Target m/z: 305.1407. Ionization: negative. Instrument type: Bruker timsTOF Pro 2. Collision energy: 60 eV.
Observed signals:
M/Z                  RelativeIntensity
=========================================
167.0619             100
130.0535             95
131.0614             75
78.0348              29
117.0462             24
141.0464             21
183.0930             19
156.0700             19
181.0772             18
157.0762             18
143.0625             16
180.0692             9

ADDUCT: [M-H]-
FORMULA: C18H18N4O
GROUPS: amide; benzene ring; pyridine; piperidine; imidazole
SMILES: O=C(c1ccncc1)N1CCCCC1c1nc2ccccc2[nH]1
NAME: 2-[1-(pyridine-4-carbonyl)piperidin-2-yl]-1H-1,3-benzodiazole
